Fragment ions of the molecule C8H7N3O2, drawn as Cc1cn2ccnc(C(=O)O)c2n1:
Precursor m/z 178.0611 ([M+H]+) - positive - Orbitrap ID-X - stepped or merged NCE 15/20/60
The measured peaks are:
mz_values: [52.0179, 53.0383, 56.0492, 66.0335, 79.0287, 80.0491, 86.0032, 93.0444, 97.0393, 107.0600, 134.0709, 178.0610]
intensity_values: [50, 33, 32, 29, 23, 67, 24, 23, 89, 175, 999, 28]
